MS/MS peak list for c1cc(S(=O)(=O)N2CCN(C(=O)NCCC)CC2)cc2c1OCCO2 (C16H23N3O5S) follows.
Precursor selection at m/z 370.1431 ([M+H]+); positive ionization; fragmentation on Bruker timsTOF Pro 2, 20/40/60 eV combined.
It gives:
287.0885 69
285.0909 999 C12H17N2O4S+
199.0066 159 C8H7O4S+
163.0456 30 C9H9NS+
151.0390 71
149.0381 22 C4H9N2O2S+
135.0447 310 C8H7O2+
107.0131 153 C6H3O2+
85.0763 229 C4H9N2+
